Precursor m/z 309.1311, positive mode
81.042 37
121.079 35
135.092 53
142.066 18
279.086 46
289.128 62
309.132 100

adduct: [M+H-CH3OH]+
formula: C16H19F3N4O
neutral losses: FH (hydrogen fluoride) to 289.128
rdbe: 8
smiles: COC1(c2nccn2C)CCN(c2ccc(C(F)(F)F)cn2)CC1
name: 2-[4-methoxy-4-(1-methyl-1H-imidazol-2-yl)piperidin-1-yl]-5-(trifluoromethyl)pyridine
instrument: Bruker timsTOF Pro 2
collision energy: 20/40/60 eV combined
ccs: 163.1
